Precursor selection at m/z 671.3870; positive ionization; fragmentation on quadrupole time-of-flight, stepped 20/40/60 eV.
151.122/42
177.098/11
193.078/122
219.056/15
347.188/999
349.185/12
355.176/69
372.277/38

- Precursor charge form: [2M+Na]+
- exact_mass_neutral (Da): 324.1984
- From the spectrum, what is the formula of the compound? C16H28N4OS
- Which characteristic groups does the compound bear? primary amine; tertiary amine; urea; thiophene
- Which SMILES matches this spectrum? CN(C)C(CNC(=O)NCC1(N)CCCCC1)c1cccs1
